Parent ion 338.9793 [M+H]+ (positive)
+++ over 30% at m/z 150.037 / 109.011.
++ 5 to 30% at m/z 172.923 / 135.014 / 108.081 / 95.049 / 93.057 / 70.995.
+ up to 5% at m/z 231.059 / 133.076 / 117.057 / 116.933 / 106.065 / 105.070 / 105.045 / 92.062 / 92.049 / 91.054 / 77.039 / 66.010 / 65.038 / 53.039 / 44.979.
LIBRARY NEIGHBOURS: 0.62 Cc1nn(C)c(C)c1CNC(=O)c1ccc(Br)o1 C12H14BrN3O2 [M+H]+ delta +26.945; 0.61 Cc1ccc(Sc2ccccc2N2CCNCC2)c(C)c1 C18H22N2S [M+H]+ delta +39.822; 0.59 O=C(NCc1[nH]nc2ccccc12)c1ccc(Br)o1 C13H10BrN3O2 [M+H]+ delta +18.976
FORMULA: C13H11BrN2O2S
GROUPS: amide; aniline nitrogen; benzene ring; furan; aryl bromide
SMILES: CN(C(=S)NC(=O)c1ccc(Br)o1)c1ccccc1
INSTRUMENT: Orbitrap ID-X
COLLISION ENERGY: 60% (normalized)
